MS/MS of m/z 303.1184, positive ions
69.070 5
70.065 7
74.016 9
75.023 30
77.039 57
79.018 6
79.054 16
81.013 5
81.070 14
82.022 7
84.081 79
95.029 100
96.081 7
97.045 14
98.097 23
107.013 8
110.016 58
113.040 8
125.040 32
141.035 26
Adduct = [M+H]+
Neutral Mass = 302.1100
Formula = C13H19FN2O3S
Precursor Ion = C13H20FN2O3S+
Fragments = 125.040 C7H6FO+; 110.016 C6H3FO+; 95.029 C6H4F+; 84.081 C5H10N+; 77.039 C6H5+
Smiles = COc1ccc(S(=O)(=O)NCC2CCCCN2)cc1F
Instrument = Bruker timsTOF Pro 2
Collision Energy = 60 eV
Ccs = 170.5
